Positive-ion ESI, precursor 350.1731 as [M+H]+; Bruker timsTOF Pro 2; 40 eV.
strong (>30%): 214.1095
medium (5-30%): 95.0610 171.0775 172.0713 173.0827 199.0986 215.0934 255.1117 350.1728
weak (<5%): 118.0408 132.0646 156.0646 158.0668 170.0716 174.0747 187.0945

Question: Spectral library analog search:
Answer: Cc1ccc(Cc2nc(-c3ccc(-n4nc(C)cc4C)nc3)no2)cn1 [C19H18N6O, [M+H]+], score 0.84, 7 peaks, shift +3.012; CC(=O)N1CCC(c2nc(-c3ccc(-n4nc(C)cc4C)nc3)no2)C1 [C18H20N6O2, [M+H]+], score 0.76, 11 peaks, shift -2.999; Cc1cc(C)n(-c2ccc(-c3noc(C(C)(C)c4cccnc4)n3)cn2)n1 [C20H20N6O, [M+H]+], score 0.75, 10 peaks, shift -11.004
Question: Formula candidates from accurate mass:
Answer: C15H28FN3OS2 (+0.1 ppm), C18H19N7O (+2.0 ppm), C15H29ClN3O2P (-7.9 ppm); 50 CHNOPSFCl formulas within 10 ppm
Question: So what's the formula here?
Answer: C18H19N7O
Question: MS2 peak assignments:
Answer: 255.1117 C13H13N5O+, 214.1095 C11H12N5+, 95.0610 C5H7N2+
Question: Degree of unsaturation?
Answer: 13
Question: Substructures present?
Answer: pyridine; pyrazole
Question: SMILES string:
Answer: Cc1cc(C)n(-c2ccc(-c3noc(CCc4cnn(C)c4)n3)cn2)n1
